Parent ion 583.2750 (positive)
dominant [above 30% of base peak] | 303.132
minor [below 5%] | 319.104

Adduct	[2M+Na]+
Formula	C14H20N2O4
Precursor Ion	C28H40N4NaO8+
Fragments	303.132 C14H20N2NaO4+
Rdbe	6
Instrument	Bruker timsTOF Pro 2
Collision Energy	20/40/60 eV combined
Ccs	218.9
